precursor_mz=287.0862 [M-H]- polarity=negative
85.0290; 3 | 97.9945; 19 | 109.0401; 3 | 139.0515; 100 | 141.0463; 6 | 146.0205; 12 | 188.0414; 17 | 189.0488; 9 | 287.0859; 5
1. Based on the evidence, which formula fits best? C15H16N2O2S
2. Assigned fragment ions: 189.0488 C10H9N2S-; 188.0414 C10H8N2S-; 97.9945 C3H2N2S-
3. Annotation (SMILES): O=C(Nc1nc(Cc2ccccc2)cs1)C1CCOC1
4. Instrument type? Bruker timsTOF Pro 2
5. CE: 40 eV
6. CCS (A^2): 174.6
